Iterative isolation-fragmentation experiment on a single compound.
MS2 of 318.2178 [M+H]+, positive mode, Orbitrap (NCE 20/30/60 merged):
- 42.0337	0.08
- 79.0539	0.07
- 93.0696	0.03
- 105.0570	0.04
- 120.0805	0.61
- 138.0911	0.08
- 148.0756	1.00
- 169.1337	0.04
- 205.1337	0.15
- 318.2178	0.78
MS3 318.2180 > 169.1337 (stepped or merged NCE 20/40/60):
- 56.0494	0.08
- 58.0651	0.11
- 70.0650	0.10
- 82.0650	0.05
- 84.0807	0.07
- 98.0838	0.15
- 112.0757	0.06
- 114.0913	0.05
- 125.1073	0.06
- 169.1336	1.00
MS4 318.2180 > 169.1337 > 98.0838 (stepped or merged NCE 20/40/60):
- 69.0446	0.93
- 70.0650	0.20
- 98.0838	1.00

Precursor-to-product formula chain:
C18H28N3O2+ -(C9H11NO)-> C9H17N2O+ -(C4H7O)-> C5H10N2+
1. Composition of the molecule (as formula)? C18H27N3O2
2. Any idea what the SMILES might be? C1CN(C(=O)c2cccc(N(C)C)c2)CCN(C2CCOC2)C1
